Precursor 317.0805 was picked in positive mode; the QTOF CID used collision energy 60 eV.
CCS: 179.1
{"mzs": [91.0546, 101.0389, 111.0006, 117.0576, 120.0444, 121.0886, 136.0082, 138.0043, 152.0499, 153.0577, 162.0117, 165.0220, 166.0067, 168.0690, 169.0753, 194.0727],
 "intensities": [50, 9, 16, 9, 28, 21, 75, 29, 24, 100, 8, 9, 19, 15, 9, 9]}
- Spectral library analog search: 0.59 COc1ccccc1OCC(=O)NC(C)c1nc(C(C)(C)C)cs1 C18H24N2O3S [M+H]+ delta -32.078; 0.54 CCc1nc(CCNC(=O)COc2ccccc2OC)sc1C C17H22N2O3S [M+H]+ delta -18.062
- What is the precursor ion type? [M+H]+
- If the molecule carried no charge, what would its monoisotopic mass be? 316.0727
- Possible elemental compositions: C15H13ClN4O2 (+1.6 ppm), C11H11F3N6S (+4.5 ppm), C21H8N4 (-5.3 ppm); 76 CHNOPSFCl formulas within 10 ppm
- Formula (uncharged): C15H13ClN4O2
- Going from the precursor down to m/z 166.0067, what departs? C7H9N3O
- Please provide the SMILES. Cc1nc(C(NC(=O)c2ccc[nH]2)c2ccc(Cl)cc2)no1
